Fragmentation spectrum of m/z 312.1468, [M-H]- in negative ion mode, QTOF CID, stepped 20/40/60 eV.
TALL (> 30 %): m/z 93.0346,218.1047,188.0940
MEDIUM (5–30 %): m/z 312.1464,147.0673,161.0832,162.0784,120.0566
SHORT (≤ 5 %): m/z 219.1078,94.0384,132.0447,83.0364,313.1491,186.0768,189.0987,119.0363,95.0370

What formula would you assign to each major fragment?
218.1047 C10H12N5O-; 188.0940 C9H10N5-; 93.0346 C6H5O-
Give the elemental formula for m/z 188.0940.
C9H10N5-
What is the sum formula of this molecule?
C16H19N5O2
What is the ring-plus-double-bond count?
10
Structure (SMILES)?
c1nc2nc(CC)cc(NCC(O)COc3ccccc3)n2n1
Which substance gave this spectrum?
1-({5-ethyl-[1,2,4]triazolo[1,5-a]pyrimidin-7-yl}amino)-3-phenoxypropan-2-ol
